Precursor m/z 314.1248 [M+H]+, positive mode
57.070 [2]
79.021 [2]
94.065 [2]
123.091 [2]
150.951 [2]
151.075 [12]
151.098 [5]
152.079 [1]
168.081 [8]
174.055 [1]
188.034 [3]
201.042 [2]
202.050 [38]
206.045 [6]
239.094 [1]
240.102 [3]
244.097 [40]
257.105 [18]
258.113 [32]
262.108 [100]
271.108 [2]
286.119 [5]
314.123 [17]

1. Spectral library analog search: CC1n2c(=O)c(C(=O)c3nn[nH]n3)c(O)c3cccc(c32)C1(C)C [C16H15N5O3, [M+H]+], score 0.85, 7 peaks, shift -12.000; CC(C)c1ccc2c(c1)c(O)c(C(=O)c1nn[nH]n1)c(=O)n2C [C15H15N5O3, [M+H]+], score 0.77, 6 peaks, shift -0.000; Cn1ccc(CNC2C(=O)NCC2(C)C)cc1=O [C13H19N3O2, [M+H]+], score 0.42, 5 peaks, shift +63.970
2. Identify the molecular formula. C15H15N5O3
3. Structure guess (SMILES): c1ccc2c(c1)c(O)c(C(=O)c1nn[nH]n1)c(=O)n2CCCC
4. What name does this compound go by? 1-butyl-4-hydroxy-3-(1H-tetraazol-5-ylcarbonyl)-2(1H)-quinolinone
5. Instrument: Orbitrap ID-X
6. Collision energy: NCE 20
